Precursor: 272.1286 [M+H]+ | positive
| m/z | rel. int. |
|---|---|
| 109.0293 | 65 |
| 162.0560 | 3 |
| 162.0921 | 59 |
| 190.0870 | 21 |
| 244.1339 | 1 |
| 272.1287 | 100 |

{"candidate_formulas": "C9H23ClN3O2P (-1.2 ppm), C16H17NO3 (+1.8 ppm), C7H22N5O2PS (-6.9 ppm); 21 CHNOPSFCl formulas within 10 ppm", "formula": "C16H17NO3", "smiles": "COc1ccc2c(c1)CCCN2C(=O)c1occc1C", "instrument": "Bruker timsTOF Pro 2", "collision_energy": "20 eV", "ccs": "160.2"}
